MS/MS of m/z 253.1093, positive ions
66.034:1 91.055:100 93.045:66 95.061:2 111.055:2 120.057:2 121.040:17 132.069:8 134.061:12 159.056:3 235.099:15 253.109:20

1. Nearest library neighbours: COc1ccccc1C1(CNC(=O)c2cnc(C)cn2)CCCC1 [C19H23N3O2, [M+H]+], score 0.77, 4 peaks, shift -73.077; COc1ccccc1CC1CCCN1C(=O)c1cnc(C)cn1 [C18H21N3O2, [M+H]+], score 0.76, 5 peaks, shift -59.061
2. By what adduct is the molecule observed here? [M+H]+
3. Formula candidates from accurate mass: C14H12N4O (+3.6 ppm), C13H17ClN2O (-3.6 ppm), C10H17FO6 (+4.4 ppm), C9H18FN2O3P (-7.5 ppm); 17 CHNOPSFCl formulas within 10 ppm
4. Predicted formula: C14H12N4O
5. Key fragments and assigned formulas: 235.099 C14H11N4+, 132.069 C8H8N2+, 93.045 C5H5N2+, 91.055 C7H7+
6. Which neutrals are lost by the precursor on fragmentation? H2O (water) to 235.099
7. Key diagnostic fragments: 91.055 = benzyl/tropylium
8. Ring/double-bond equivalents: 11
9. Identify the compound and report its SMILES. Cc1cnc(-c2nc(Cc3ccccc3)no2)cn1
10. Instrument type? Bruker timsTOF Pro 2
11. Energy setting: 20 eV
